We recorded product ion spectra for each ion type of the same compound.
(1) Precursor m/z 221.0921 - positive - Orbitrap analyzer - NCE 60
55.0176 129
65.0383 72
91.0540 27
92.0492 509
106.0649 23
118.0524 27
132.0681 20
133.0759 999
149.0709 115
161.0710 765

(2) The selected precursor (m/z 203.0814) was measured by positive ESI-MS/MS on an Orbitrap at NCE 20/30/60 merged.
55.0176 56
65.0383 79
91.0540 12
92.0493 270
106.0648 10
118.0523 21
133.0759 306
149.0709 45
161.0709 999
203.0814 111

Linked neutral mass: 220.0848 from 221.0921 as [M+H]+; 220.0847 from 203.0814 as [M+H-H2O]+
formula: C11H12N2O3
fragments: from the [M+H-H2O]+ precursor, 161.0709 C9H9N2O+, 149.0709 C8H9N2O+, 133.0759 C8H9N2+, 55.0176 C3H3O+
smiles: Cn1c(=O)n(CCC(=O)O)c2ccccc21
